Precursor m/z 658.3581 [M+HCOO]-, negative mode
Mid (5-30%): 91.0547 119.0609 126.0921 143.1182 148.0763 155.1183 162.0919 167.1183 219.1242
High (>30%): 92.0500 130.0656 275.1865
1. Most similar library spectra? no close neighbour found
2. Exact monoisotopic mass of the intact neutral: 613.3628
3. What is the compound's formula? C36H47N5O4
4. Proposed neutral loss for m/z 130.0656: C28H40N4O6
5. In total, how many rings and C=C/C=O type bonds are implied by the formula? 16
6. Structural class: Carboxylic acids and derivatives / Amino acids, peptides, and analogues
7. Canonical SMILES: CC(C)(C)NC(=O)C1CN(Cc2cccnc2)CCN1CC(O)CC(Cc1ccccc1)C(=O)NC1c2ccccc2CC1O
8. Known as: indinavir
9. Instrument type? Orbitrap ID-X
10. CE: NCE 60
